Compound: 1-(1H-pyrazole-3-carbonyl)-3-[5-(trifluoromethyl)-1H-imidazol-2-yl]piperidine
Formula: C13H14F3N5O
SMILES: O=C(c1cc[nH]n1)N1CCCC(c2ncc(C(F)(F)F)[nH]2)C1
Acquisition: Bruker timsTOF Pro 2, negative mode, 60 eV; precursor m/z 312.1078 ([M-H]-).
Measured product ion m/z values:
218.091 (999, C9H11F3N3-), 148.025 (233), 198.085 (203, C9H10F2N3-), 142.035 (176), 178.078 (163, C9H9FN3-), 161.033 (145, C6H4F3N2-), 158.072 (127, C9H8N3-), 92.025 (124, C4H2N3-), 88.001 (98), 129.027 (93, C5H3F2N2-), 174.041 (88), 151.068 (78, C8H8FN2-), 216.076 (58, C9H9F3N3-), 131.062 (51, C8H7N2-), 113.016 (41), 156.053 (38), 149.033 (30, C5H4F3N2-), 176.063 (30, C9H7FN3-), 187.049 (29, C8H6F3N2-)
Collision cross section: 164.5
